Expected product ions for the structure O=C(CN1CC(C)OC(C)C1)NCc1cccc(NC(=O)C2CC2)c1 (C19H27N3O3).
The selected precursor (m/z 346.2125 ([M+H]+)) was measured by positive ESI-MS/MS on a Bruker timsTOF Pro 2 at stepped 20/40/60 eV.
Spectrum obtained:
high (over 30%)	346.2134 [C19H28N3O3+],128.1076 [C7H14NO+]
mid (5 to 30%)	174.0922 [C11H12NO+],110.0968 [C7H12N+]
low (up to 5%)	146.0606 [C9H8NO+],132.0450 [C8H6NO+],84.0813 [C5H10N+],70.0656 [C4H8N+]
